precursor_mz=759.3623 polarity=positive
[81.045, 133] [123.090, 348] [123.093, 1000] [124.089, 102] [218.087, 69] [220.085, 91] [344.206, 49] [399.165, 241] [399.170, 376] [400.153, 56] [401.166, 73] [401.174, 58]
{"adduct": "[2M+Na]+", "formula": "C20H24N4O3", "fragments": "81.045 C4H5N2+", "groups": "carboxylic acid, amide, benzene ring, pyrrolidine", "name": "1-[4-(3,5-dimethyl-1H-1,2,4-triazol-1-yl)benzoyl]-octahydro-1H-indole-2-carboxylic acid", "smiles": "C1CCCC2C1CC(C(=O)O)N2C(=O)c1ccc(-n2nc(C)nc2C)cc1", "instrument": "Bruker timsTOF Pro 2", "collision_energy": "40 eV"}
